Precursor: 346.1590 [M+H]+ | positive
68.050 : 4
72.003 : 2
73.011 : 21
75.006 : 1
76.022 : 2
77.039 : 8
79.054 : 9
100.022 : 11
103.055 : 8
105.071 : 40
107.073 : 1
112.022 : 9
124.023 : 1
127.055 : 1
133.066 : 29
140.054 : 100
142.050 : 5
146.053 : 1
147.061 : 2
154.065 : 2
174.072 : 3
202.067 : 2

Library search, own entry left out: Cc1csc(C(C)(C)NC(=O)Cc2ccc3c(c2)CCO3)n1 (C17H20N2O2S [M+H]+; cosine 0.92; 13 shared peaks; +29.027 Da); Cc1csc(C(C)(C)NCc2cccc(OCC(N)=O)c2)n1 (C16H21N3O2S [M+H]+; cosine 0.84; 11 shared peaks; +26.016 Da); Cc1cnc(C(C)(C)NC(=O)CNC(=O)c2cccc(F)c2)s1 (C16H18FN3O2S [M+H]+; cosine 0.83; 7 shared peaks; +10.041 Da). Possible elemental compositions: C18H23N3O2S (+1.8 ppm), C17H28ClNO2S (-3.5 ppm), C10H28ClN7S2 (-5.5 ppm), C10H22ClF2N7O2 (+7.4 ppm), C11H28N3O5PS (+8.7 ppm); 57 CHNOPSFCl formulas within 10 ppm. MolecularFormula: C18H23N3O2S. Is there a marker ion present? 77.039 = phenyl. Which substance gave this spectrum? 2-[(3,5-dimethylphenyl)formamido]-N-[2-(4-methyl-1,3-thiazol-2-yl)propan-2-yl]acetamide. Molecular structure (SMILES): C(=O)(CNC(=O)c1cc(C)cc(C)c1)NC(C)(C)c1nc(C)cs1. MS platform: Bruker timsTOF Pro 2. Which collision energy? 60 eV. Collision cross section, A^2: 184.3.
